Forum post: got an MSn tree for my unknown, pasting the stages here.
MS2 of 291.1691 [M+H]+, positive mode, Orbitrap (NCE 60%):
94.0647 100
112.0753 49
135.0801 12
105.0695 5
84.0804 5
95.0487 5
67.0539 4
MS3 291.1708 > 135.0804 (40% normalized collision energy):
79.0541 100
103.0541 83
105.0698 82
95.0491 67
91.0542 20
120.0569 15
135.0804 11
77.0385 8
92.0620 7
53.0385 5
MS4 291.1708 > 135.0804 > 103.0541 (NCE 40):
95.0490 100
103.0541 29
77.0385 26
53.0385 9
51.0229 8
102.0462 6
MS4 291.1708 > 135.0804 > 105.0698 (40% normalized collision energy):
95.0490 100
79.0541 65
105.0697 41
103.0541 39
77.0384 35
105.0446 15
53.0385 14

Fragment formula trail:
C16H23N2O3+ -(C7H12N2O2)-> C9H11O+ -(CH4O)-> C8H7+
C16H23N2O3+ -(C7H12N2O2)-> C9H11O+ -(CH2O)-> C8H9+
formula	C16H22N2O3
smiles	COc1cccc(CCNC(=O)C2CC3OCCC3N2)c1
